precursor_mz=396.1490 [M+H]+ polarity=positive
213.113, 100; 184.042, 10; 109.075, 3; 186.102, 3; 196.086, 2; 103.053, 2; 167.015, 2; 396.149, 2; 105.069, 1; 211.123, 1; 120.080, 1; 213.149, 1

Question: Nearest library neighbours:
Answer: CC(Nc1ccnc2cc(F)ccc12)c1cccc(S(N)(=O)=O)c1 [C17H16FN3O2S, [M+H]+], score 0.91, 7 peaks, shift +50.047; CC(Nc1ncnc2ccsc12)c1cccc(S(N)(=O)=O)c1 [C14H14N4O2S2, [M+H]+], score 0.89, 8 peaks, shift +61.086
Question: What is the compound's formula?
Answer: C20H21N5O2S
Question: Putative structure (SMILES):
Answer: CC(Nc1nc(-c2cccnc2)nc2c1CCC2)c1cccc(S(N)(=O)=O)c1
Question: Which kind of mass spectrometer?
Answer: Orbitrap ID-X
Question: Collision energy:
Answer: NCE 45
